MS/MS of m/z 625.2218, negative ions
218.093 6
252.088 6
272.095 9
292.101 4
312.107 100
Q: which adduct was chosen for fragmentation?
[2M-H]-
What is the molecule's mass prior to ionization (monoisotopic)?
313.1150
Write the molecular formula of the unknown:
C13H14F3N5O
Which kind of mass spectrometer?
Bruker timsTOF Pro 2
CE:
stepped 20/40/60 eV
CCS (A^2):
227.5
